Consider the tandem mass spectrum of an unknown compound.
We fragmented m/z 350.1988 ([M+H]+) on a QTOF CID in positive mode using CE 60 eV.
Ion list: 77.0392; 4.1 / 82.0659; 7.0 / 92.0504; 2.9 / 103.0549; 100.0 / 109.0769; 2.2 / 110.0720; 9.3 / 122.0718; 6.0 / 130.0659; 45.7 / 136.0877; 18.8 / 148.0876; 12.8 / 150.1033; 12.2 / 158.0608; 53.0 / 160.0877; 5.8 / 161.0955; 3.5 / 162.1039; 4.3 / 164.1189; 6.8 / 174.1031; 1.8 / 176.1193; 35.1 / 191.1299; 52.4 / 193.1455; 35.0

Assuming [M+H]+, what neutral mass results? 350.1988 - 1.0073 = 349.1915 Da.
27 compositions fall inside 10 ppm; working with C20H23N5O (+3.6 ppm; RDBE 12).
Subformula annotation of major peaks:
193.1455 C10H17N4+, loss of C10H7NO
191.1299 C10H15N4+, loss of C10H9NO
176.1193 C10H14N3+, loss of C10H10N2O
158.0608 C10H8NO+, loss of C10H16N4
150.1033 C8H12N3+, loss of C12H12N2O
148.0876 C8H10N3+, loss of C12H14N2O
136.0877 C7H10N3+, loss of C13H14N2O
130.0659 C9H8N+, loss of C11H16N4O
110.0720 C5H8N3+, loss of C15H16N2O
Substructure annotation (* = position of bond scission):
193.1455 *N1CCC(c2n[nH]c(C3CC3)n2)CC1
191.1299 *N1CCC(c2n[nH]c(C3CC3)n2)CC1
176.1193 *CCC(CC*)c1n[nH]c(C2CC2)n1
158.0608 *C(=O)c1cc2ccc(C)cc2[nH]1
Conclusion: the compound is c1cc2cc(C(=O)N3CCC(c4n[nH]c(C5CC5)n4)CC3)[nH]c2cc1C, formula C20H23N5O.
